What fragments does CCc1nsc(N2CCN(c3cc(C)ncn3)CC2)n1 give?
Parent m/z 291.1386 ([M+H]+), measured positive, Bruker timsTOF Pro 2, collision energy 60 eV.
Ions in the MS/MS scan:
   Ion m/z  intensity        ion
    82.053          8    C4H6N2+
    82.066         12
    83.061         15    C4H7N2+
    92.050         59
    93.045         28    C5H5N2+
    94.053         23    C5H6N2+
    95.061         25    C5H7N2+
   100.022         25
   107.061         13    C6H7N2+
   108.068         27
   109.077         81
   122.072         34    C6H8N3+
   127.033         30   C5H7N2S+
   134.072         43    C7H8N3+
   135.067          9
   136.087         57   C7H10N3+
   146.072          8    C8H8N3+
   147.079         14    C8H9N3+
   162.103        100   C9H12N3+
   204.125         34
CCS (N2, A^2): 171.8
